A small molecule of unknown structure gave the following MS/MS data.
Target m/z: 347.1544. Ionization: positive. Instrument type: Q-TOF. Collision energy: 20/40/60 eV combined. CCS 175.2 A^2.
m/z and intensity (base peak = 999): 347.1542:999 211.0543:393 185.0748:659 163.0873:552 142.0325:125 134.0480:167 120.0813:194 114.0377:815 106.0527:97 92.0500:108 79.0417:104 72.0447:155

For [M+H]+ the neutral molecule weighs 347.1544 - 1.0073 = 346.1471.
The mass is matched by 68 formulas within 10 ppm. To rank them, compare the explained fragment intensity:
C14H23FN4O3S -1.1 ppm, 100%
C17H22N4O2S +2.2 ppm, 100%
C15H27N2O3PS -2.5 ppm, 100%
C16H27ClN2O2S -3.0 ppm, 100%
C12H23ClN8S +4.7 ppm, 95%
Parsimony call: C17H22N4O2S (+2.2 ppm, RDBE 9) beats C14H23FN4O3S, which covers the fragments equally but needs more heteroatom kinds.
My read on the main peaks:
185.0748 C8H13N2OS+, loss of C9H10N2O
163.0873 C9H11N2O+, loss of C8H12N2OS
142.0325 C6H8NOS+, loss of C11H15N3O
134.0480 C7H6N2O+, loss of C10H17N2OS
120.0813 C8H10N+, loss of C9H13N3O2S
114.0377 C5H8NS+, loss of C12H15N3O2
92.0500 C6H6N+, loss of C11H17N3O2S
79.0417 C5H5N+, loss of C12H18N3O2S
72.0447 C3H6NO+, loss of C14H17N3OS
Structural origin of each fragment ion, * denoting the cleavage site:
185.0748 *N1CCOC(c2nc(C)cs2)C1
163.0873 *C(=O)NC(CC)c1ccncc1
134.0480 *C(=O)NC(*)c1ccncc1
120.0813 *C(CC)c1ccncc1
Record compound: 2-(4-methyl-1,3-thiazol-2-yl)-N-[1-(pyridin-4-yl)propyl]morpholine-4-carboxamide [C17H22N4O2S] CCC(NC(=O)N1CCOC(c2nc(C)cs2)C1)c1ccncc1
